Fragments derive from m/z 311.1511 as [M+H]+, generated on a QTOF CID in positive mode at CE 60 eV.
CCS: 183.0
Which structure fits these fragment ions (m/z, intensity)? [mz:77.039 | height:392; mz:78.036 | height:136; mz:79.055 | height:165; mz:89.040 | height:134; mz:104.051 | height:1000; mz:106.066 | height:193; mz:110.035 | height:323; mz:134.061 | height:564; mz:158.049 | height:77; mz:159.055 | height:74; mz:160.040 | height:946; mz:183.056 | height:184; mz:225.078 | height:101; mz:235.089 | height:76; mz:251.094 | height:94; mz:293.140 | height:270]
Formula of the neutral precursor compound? C17H18N4O2
Compound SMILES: c1(C(=O)Nc2cc(C3CCCC3)[nH]n2)cc2nc(C)ccc2o1
